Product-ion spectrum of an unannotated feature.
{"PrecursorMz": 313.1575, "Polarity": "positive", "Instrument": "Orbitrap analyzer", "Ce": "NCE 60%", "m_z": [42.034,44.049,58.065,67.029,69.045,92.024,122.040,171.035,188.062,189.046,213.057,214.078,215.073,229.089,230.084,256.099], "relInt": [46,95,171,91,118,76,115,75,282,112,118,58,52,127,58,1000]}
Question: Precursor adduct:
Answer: [M+H]+
Question: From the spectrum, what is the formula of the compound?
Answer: C16H17FN6
Question: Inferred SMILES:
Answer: CN1CCN(c2nc(N)c(C#N)c(-c3ccc(F)cc3)n2)CC1
